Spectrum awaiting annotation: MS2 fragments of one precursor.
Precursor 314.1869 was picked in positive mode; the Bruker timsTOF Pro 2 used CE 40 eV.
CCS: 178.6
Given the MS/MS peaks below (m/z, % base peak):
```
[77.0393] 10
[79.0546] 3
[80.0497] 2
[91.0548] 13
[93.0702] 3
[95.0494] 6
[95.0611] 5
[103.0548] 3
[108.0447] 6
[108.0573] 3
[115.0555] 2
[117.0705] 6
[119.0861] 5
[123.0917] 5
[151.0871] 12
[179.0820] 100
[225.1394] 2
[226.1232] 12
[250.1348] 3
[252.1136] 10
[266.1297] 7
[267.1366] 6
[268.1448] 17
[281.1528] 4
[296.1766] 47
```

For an [M+H]+ ion, the uncharged species has mass 314.1869 - 1.0073 = 313.1796 Da.
Accurate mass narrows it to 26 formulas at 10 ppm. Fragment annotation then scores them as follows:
C15H24FN3O3 -1.7 ppm, 79%
C18H23N3O2 +1.9 ppm, 92%
C8H21F2N9O2 +3.2 ppm, 70%
C13H24ClN7 +4.6 ppm, 73%
Looks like C18H23N3O2 is the answer: fragments fit, +1.9 ppm, RDBE 9.
Peak-by-peak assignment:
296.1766 C18H22N3O+, loss of water (H2O)
268.1448 C16H18N3O+, loss of C2H6O
252.1136 C15H14N3O+, loss of C3H10O
179.0820 C9H11N2O2+, loss of C9H13N
151.0871 C8H11N2O+, loss of C10H13NO
91.0548 C7H7+, loss of C11H17N3O2; benzyl/tropylium
77.0393 C6H5+, loss of C12H19N3O2; phenyl
Parts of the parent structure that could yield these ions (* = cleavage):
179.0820 *C(=O)c1c(CC)c(CC)n[nH]c1=O
151.0871 *c1c(CC)c(CC)n[nH]c1=O
91.0548 *c1ccc(C)c(*)c1
Best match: 5,6-diethyl-N-(3-ethyl-4-methylphenyl)-3-oxo-2,3-dihydropyridazine-4-carboxamide (C18H23N3O2), SMILES CCc1cc(NC(=O)c2c(CC)c(CC)n[nH]c2=O)ccc1C
